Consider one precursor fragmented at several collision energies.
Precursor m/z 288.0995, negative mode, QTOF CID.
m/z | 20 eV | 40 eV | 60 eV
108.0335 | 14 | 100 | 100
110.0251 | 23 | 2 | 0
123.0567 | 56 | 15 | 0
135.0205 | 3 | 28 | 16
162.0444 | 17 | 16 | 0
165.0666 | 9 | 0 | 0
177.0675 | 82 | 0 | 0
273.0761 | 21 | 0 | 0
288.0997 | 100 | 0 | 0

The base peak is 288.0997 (C14H14N3O4-) when the collision energy is low and 108.0335 (C5H4N2O-) when it is high.
Identify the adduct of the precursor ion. [M-H]-. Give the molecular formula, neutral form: C14H15N3O4. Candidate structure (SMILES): COc1ccc(NC(=O)CCNC(=O)c2ccoc2)cn1.
